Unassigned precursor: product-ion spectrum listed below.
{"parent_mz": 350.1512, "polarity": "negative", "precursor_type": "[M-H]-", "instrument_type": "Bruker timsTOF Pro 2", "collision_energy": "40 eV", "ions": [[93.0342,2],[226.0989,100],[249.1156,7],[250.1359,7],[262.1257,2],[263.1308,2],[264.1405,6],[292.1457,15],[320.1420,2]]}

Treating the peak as [M-H]- leaves a neutral of 350.1512 + 1.0073 = 351.1585 Da.
Accurate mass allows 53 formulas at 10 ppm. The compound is C20H21N3O3 (+0.5 ppm, 12 rings plus double bonds).
Assigned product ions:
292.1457 C18H18N3O-, loss of C2H2O2
250.1359 C16H16N3-, loss of C4H4O3
226.0989 C13H12N3O-, loss of C7H8O2
Give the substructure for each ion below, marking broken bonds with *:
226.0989 *C(=O)Nc1cc(-c2cc(C)c(C)cc2C)n[nH]1
Record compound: N-[3-(2,4,5-trimethylphenyl)-1H-pyrazol-5-yl]-4H,6H,7H-furo[3,4-c]pyran-1-carboxamide [C20H21N3O3] Cc1cc(C)c(-c2cc(NC(=O)c3occ4c3CCOC4)[nH]n2)cc1C
